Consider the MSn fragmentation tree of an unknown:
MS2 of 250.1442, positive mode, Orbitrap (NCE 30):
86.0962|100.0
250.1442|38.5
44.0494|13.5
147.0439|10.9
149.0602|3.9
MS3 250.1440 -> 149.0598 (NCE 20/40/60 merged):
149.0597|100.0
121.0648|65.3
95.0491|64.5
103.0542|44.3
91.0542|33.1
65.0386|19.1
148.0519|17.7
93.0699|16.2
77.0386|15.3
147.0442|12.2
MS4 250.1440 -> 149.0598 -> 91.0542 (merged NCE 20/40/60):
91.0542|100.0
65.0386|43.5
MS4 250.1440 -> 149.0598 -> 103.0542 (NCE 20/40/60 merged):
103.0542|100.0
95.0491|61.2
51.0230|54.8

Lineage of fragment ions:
C14H20NO3+ -(C5H11NO)-> C9H9O2+ -(C2H2O2)-> C7H7+
C14H20NO3+ -(C5H11NO)-> C9H9O2+ -(CH2O2)-> C8H7+
Adduct	[M+H]+
Formula	C14H19NO3
Class	1-benzopyrans
Smiles	C12COc3ccc(O)cc3C1OCCN2CCC
